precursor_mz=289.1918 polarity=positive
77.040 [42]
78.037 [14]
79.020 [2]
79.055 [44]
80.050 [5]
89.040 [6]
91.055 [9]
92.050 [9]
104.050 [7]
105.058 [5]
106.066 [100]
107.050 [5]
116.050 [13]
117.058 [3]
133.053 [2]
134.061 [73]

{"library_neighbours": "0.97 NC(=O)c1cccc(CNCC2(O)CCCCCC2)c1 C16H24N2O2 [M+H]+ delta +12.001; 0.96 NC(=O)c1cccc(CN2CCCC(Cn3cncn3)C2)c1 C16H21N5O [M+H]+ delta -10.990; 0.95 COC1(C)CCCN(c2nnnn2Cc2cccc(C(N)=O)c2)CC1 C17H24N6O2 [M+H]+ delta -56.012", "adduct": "[M+H]+", "formula": "C17H24N2O2", "smiles": "NC(=O)c1cccc(CN2CCOCC(C3CCC3)C2)c1", "instrument": "Bruker timsTOF Pro 2", "collision_energy": "60 eV"}
